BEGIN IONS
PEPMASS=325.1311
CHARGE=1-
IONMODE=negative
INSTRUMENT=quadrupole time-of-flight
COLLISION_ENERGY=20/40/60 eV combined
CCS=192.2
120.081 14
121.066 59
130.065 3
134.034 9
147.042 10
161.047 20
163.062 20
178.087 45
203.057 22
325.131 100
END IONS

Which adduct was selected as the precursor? [M-H]-
Elemental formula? C17H18N4O3
Parent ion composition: C17H17N4O3-
Which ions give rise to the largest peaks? 147.042 C7H5N3O-; 121.066 C8H9O-; 120.081 C8H10N-
Which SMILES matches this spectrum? Cc1cccc(C)c1OCC(=O)NCc1nc(-c2ccco2)n[nH]1
